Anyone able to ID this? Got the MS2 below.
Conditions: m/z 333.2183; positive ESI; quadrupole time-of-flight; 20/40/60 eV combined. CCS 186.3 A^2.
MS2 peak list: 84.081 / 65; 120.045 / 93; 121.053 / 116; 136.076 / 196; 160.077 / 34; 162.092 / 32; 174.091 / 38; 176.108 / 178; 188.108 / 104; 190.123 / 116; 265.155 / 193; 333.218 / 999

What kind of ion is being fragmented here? [M+H]+. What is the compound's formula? C19H28N2O3. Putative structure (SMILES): COc1ccccc1N1CCC(CNC(=O)COC2CCCC2)C1.
